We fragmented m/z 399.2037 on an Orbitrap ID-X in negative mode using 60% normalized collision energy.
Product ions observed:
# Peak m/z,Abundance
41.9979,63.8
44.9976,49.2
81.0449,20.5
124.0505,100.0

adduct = [M+HCOO]-
neutral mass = 354.2056
precursor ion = C21H27N4O4-
fragments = 41.9979 CNO-
diagnostic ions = 41.9979 = cyanate
formula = C20H26N4O2
rdbe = 10
groups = amide; alcohol; tertiary amine; benzene ring; piperidine; pyrrolidine; pyrazole
smiles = Cc1cc(C(=O)N2CCC(O)(c3ccccc3)C(N3CCCC3)C2)n[nH]1
name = 1-(3-METHYL-1H-PYRAZOLE-5-CARBONYL)-4-PHENYL-3-(PYRROLIDIN-1-YL)PIPERIDIN-4-OL
